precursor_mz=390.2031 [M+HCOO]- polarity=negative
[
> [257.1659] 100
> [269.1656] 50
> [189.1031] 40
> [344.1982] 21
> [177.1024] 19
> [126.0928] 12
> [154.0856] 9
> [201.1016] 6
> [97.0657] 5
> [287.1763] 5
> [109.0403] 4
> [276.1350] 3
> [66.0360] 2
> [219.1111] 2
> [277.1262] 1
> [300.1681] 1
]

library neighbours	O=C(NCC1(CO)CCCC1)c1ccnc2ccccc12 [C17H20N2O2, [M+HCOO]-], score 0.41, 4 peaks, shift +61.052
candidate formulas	C19H27N3O3 (-1.0 ppm), C16H28FN3O4 (-4.3 ppm), C15H23N9O (+6.8 ppm), C17H24FN7 (-8.2 ppm); 26 CHNOPSFCl formulas within 10 ppm
formula	C19H27N3O3
smiles	CNC(=O)C12CCOCC1CN(C(=O)c1cccn1C1CCCC1)C2
instrument	Bruker timsTOF Pro 2
collision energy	40 eV
ccs	191.7
